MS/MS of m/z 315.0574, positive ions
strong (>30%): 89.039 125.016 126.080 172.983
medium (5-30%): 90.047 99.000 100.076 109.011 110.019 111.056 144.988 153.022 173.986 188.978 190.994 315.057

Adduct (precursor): [M+H]+. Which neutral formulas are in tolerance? C13H15ClN2O3S (+3.0 ppm), C12H4F2N8O (+8.0 ppm), C16H8F6 (-9.2 ppm); 86 CHNOPSFCl formulas within 10 ppm. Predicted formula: C13H15ClN2O3S. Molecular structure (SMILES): CCc1onc(C)c1NS(=O)(=O)c1cc(C)ccc1Cl. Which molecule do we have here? 2-chloro-N-(5-ethyl-3-methyl-1,2-oxazol-4-yl)-5-methylbenzene-1-sulfonamide. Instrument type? Bruker timsTOF Pro 2. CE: 20/40/60 eV combined.
